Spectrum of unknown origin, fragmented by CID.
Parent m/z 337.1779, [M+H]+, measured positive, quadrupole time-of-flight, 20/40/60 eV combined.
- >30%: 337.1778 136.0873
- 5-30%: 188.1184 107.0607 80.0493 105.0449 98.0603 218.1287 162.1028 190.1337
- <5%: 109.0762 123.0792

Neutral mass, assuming [M+H]+: 337.1779 - 1.0073 = 336.1706 Da.
Within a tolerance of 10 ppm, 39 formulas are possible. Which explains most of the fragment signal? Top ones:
C15H21FN6O2 -1.1 ppm, 100%
C18H20N6O +2.3 ppm, 100%
C16H25N4O2P -2.6 ppm, 100%
C17H25ClN4O -3.2 ppm, 100%
C15H24N6OS -7.8 ppm, 100%
Fragment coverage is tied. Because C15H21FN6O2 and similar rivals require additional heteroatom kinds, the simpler C18H20N6O is chosen (+2.3 ppm; RDBE 12).
Formulas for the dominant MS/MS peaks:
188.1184 C11H14N3+, loss of C7H7N3O
136.0873 C7H10N3+, loss of C11H11N3O
107.0607 C6H7N2+, loss of C12H14N4O
105.0449 C6H5N2+, loss of C12H16N4O
80.0493 C5H6N+, loss of C13H15N5O
The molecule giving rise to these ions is Cc1cnc(C)c(N2CCC(c3nc(-c4ccccn4)no3)CC2)n1 (C18H20N6O).
